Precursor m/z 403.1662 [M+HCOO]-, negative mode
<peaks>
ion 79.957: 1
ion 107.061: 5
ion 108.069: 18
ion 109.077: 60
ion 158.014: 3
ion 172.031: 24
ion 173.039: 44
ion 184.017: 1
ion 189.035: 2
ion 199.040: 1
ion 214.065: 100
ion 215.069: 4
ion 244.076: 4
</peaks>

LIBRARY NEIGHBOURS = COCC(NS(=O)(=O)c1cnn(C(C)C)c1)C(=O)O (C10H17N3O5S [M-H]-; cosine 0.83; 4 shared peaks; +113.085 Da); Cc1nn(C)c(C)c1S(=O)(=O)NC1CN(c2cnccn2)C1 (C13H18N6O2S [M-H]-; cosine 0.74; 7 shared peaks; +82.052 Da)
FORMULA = C15H26N4O4S
FRAGMENTS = 244.076 C9H14N3O3S-; 214.065 C8H12N3O2S-; 173.039 C6H9N2O2S-; 172.031 C6H8N2O2S-; 109.077 C6H9N2-; 108.069 C6H8N2-; 107.061 C6H7N2-
SMILES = CCC(C)NC(=O)Cn1nc(C)c(S(=O)(=O)N2CCOCC2)c1C
NAME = N-(butan-2-yl)-2-[3,5-dimethyl-4-(morpholine-4-sulfonyl)-1H-pyrazol-1-yl]acetamide
INSTRUMENT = Bruker timsTOF Pro 2
COLLISION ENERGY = 60 eV
CCS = 193.4
